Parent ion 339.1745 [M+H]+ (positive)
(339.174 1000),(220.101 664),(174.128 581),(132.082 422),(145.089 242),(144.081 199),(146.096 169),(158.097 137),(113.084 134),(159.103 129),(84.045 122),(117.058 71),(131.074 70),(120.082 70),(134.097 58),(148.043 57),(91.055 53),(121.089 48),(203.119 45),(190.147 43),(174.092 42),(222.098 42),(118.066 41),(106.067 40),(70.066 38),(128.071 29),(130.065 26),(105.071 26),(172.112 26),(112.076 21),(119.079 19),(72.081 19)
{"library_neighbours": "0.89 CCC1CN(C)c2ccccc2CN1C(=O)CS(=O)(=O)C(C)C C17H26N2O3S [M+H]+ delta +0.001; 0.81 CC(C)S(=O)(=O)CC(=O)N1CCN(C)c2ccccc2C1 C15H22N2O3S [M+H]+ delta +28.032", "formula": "C17H26N2O3S", "smiles": "CCCS(=O)(=O)CC(=O)N1Cc2ccccc2N(C)CC1CC", "instrument": "Bruker timsTOF Pro 2", "collision_energy": "stepped 20/40/60 eV", "ccs": "174.6"}
